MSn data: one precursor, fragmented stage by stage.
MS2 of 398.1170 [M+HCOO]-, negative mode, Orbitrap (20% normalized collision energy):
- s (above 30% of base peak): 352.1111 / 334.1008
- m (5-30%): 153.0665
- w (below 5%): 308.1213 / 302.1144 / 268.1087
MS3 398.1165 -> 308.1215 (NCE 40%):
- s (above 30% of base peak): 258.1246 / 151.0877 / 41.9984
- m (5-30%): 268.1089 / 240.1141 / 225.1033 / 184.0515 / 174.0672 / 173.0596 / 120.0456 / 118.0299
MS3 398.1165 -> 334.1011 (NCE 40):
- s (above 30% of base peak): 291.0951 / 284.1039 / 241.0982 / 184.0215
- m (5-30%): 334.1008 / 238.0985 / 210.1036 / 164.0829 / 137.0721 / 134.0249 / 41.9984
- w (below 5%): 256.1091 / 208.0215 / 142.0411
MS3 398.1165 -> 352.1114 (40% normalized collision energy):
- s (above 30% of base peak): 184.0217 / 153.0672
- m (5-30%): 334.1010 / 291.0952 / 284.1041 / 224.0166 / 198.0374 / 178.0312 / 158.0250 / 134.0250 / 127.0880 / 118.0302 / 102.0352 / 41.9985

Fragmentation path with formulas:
C17H18F2N3O6- -(C2H2O4)-> C15H16F2N3O2-
C17H18F2N3O6- -(CH4O3)-> C16H14F2N3O3-
C17H18F2N3O6- -(CH2O2)-> C16H16F2N3O4-
{"formula": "C16H17F2N3O4", "smiles": "O=C1N(CC(=O)NC2(C(N)=O)CCCC2)c2ccccc2OC1(F)F"}
